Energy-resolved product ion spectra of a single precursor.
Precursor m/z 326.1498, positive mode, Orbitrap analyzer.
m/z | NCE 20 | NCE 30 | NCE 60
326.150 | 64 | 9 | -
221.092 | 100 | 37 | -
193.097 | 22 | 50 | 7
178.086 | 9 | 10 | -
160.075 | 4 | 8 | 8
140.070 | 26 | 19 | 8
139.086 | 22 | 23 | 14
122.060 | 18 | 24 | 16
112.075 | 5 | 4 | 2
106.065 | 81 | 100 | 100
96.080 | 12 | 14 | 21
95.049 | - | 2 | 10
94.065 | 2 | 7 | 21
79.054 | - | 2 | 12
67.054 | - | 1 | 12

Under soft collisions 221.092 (C11H13N2O3+) leads; under hard collisions 106.065 (C7H8N+) leads.
{"adduct": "[M+H]+", "fragments": "221.092 C11H13N2O3+, 193.097 C10H13N2O2+, 178.086 C10H12NO2+, 139.086 C7H11N2O+, 122.060 C7H8NO+, 106.065 C7H8N+, 96.080 C6H10N+, 94.065 C6H8N+", "formula": "C18H19N3O3", "smiles": "O=C(Nc1onc2c1CCCC2)C1CC(=O)N(c2ccccc2)C1"}
